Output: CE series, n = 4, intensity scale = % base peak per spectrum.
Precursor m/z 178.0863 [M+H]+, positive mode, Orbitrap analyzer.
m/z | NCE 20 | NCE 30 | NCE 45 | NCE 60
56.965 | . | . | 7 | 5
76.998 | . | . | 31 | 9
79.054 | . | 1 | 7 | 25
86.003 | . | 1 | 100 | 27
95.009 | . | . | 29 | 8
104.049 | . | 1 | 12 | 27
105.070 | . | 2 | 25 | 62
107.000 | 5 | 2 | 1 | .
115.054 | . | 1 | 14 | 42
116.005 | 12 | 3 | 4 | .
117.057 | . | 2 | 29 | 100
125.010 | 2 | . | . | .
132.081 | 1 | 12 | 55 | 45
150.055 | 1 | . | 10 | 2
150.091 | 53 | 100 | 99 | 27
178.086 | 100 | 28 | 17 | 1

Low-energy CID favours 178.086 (C10H12NO2+), whereas high-energy CID favours 117.057 (C8H7N+).
- Annotate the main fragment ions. 150.091 C9H12NO+, 150.055 C8H8NO2+, 132.081 C9H10N+, 117.057 C8H7N+, 115.054 C9H7+, 104.049 C7H6N+
- Which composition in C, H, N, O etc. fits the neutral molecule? C10H11NO2
- Top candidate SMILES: c1(C(=O)O)ccc2c(n1)CCCC2
